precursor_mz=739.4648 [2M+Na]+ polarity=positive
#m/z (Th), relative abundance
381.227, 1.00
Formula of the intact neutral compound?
C20H30N4O2
Can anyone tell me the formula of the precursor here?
C40H60N8NaO4+
Peak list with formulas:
381.227 C20H30N4NaO2+
Instrument:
Bruker timsTOF Pro 2
Collision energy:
60 eV
Collision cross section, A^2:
268.1
